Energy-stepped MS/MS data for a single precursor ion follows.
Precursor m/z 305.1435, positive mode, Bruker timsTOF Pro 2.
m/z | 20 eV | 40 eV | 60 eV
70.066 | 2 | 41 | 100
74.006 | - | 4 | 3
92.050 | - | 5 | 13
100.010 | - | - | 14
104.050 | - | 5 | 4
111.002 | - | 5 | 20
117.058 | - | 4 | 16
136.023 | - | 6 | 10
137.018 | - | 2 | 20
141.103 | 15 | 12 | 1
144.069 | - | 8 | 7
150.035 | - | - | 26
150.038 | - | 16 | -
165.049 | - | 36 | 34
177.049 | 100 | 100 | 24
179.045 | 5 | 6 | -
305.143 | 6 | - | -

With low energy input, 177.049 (C9H9N2S+) is the prominent product ion; with high energy input, 70.066 (C4H8N+) is.
Question: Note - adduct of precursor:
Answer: [M+H]+
Question: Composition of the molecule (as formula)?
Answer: C15H20N4OS
Question: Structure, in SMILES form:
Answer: CNC(=O)C1CCCN1Cc1c(C2CC2)nc2sccn12
